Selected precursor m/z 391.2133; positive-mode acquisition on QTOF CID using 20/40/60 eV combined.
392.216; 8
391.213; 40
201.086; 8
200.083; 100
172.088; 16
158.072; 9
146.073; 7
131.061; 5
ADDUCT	[M+H]+
CANDIDATE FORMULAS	C23H26N4O2 (+1.1 ppm), C12H29ClF2N8O2 (-2.5 ppm), C19H32ClFN2O3 (-6.5 ppm), C17H31ClN4O4 (+6.8 ppm), C11H32ClN8O3P (+9.4 ppm); 76 CHNOPSFCl formulas within 10 ppm
FORMULA	C23H26N4O2
SMILES	O=C(CCc1nncn1-c1ccccc1)N1CCC(c2ccccc2)C(CO)C1
